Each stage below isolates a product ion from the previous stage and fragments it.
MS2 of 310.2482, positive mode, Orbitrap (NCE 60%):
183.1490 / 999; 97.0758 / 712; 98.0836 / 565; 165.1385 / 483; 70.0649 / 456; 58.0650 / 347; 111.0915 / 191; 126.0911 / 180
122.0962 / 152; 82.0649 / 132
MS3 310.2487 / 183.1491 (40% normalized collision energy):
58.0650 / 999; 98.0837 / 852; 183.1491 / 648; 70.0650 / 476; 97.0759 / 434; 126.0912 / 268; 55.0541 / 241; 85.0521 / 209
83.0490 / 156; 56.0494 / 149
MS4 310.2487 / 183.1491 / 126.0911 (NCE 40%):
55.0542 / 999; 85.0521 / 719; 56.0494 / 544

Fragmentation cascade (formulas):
C17H32N3O2+, minus C7H13NO gives C10H19N2O+, minus C3H7N gives C7H12NO+
adduct	[M+H]+
formula	C17H31N3O2
smiles	O=C(CN1CCN(CC(O)C2CC2)CC1)N1CCCCCC1
